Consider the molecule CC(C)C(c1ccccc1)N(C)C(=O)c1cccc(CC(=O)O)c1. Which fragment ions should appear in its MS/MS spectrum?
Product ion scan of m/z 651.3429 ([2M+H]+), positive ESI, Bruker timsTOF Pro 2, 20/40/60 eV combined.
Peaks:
mz,intensity,formula
91.0543,37,C7H7+
105.0710,4,C8H9+
133.1015,43,C10H13+
148.0755,10,C9H10NO+
176.0719,2,C10H10NO2+
194.0810,56,C10H12NO3+
326.1752,100,C20H24NO3+
CCS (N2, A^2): 249.4
